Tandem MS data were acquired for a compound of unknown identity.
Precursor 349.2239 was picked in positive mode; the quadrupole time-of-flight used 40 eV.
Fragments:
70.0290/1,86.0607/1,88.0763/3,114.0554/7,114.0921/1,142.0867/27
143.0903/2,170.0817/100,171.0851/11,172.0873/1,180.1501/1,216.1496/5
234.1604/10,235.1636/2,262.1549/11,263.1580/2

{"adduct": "[M+H]+", "formula": "C18H28N4O3", "smiles": "O=C(CCC(=O)N1CCOCC1)Nc1cc(CC2CCCCC2)n[nH]1", "name": "N-[3-(cyclohexylmethyl)-1H-pyrazol-5-yl]-4-(morpholin-4-yl)-4-oxobutanamide"}
